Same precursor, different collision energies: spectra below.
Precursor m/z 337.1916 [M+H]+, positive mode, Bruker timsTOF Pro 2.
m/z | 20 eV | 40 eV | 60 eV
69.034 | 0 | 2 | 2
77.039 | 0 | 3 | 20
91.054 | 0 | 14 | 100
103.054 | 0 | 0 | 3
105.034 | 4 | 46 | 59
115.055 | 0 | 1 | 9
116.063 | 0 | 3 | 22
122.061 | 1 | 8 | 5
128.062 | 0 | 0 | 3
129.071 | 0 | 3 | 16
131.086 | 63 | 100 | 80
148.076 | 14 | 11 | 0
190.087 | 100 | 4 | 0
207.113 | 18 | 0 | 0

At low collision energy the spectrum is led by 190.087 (C11H12NO2+); at high energy, 91.054 (C7H7+) takes over.
1. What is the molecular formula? C21H24N2O2
2. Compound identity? 3-(phenylformamido)-N-(1,2,3,4-tetrahydronaphthalen-1-yl)butanamide
3. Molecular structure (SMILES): CC(CC(=O)NC1CCCc2ccccc21)NC(=O)c1ccccc1
